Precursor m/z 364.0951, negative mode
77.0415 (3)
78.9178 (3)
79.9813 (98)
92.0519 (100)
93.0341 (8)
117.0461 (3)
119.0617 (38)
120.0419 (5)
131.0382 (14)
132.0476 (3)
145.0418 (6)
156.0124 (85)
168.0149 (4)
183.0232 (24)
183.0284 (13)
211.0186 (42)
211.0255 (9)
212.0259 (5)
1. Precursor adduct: [M-H]-
2. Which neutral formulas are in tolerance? C14H18F3N3O3S (+0.8 ppm), C8H19Cl2F2N9O (-9.3 ppm), C11H14F3N7O4 (-9.8 ppm); 114 CHNOPSFCl formulas within 10 ppm
3. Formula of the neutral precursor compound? C14H18F3N3O3S
4. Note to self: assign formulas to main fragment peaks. 211.0186 C8H7N2O3S-, 156.0124 C6H6NO2S-, 79.9813 H2NO2S-
5. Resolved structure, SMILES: c1(CNC(=O)N2CCC(C(F)(F)F)CC2)cccc(S(N)(=O)=O)c1
6. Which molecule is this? N-[(3-sulfamoylphenyl)methyl]-4-(trifluoromethyl)piperidine-1-carboxamide
7. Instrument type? Bruker timsTOF Pro 2
8. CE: 60 eV
9. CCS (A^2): 177.1
